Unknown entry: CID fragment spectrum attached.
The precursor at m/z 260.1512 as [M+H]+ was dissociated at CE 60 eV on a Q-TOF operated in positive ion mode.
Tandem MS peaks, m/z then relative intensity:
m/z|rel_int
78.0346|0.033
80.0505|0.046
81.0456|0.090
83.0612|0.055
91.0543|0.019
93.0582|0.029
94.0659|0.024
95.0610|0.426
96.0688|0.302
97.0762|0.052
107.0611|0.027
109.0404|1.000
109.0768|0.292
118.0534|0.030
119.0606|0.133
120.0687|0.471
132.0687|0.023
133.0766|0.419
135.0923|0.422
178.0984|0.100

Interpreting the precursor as [M+H]+ gives M = 260.1512 - 1.0073, i.e. 259.1439 Da.
10 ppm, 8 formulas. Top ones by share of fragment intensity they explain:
C10H18FN5O2 -2.0 ppm, 84%
C13H17N5O +2.4 ppm, 99%
C11H22N3O2P -4.0 ppm, 84%
Looks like C13H17N5O is the answer: fragments fit, +2.4 ppm, RDBE 8.
Consistent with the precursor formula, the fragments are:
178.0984 C9H12N3O+, loss of C4H6N2
135.0923 C8H11N2+, loss of C5H7N3O
133.0766 C8H9N2+, loss of C5H9N3O
120.0687 C7H8N2+, loss of C6H10N3O
119.0606 C7H7N2+, loss of C6H11N3O
109.0768 C6H9N2+, loss of C7H9N3O
109.0404 C5H5N2O+, loss of C8H13N3
96.0688 C5H8N2+, loss of C8H10N3O
95.0610 C5H7N2+, loss of C8H11N3O
So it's n12cc(C)nc1CCC(NC(=O)c1cc(C)n[nH]1)C2, which fits C13H17N5O.
